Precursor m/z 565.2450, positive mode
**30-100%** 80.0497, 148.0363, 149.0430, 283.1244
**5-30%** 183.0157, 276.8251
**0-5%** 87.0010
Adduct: [2M+H]+
Neutral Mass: 282.1180
Formula: C14H16F2N2O2
Groups: amide, benzene ring
Smiles: CC1(CC(F)F)CN(C(=O)c2cccc(C(N)=O)c2)C1
Instrument: Bruker timsTOF Pro 2
Collision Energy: 60 eV
Ccs: 227.7
